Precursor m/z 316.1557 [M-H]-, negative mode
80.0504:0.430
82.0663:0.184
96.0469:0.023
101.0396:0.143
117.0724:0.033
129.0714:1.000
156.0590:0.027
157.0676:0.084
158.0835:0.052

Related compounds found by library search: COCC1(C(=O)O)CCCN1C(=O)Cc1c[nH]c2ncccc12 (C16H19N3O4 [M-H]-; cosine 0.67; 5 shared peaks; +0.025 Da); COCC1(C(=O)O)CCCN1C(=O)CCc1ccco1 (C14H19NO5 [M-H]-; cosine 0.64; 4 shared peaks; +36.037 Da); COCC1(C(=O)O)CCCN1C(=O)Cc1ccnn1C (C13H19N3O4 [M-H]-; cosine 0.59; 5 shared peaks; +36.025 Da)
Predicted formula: C18H23NO4
Name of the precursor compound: 2-(methoxymethyl)-1-(5-phenylpent-4-enoyl)pyrrolidine-2-carboxylic acid
Structure, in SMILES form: COCC1(C(=O)O)CCCN1C(=O)CCC=Cc1ccccc1
MS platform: Bruker timsTOF Pro 2
Energy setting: 60 eV
CCS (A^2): 180.6
